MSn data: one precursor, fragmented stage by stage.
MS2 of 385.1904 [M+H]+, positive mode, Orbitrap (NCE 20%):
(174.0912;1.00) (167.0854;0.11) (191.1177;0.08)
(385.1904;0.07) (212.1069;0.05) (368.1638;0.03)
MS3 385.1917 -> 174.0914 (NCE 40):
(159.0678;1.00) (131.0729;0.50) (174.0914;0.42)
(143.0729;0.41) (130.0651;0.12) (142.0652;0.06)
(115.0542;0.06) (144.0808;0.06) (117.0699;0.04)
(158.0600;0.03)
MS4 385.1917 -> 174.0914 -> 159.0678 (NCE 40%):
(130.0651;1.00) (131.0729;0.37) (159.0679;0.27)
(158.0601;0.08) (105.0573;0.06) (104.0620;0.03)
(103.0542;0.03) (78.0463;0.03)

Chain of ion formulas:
C25H25N2O2+ -(C14H13NO)-> C11H12NO+ -(CH3)-> C10H9NO+
1. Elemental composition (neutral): C25H24N2O2
2. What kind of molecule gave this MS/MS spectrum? Benzenoids > Benzene and substituted derivatives > Diphenylmethanes
3. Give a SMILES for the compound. COc1ccc2[nH]cc(CCNC(=O)C(c3ccccc3)c3ccccc3)c2c1
4. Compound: N-[2-(5-methoxy-1H-indol-3-yl)ethyl]-2,2-diphenylacetamide
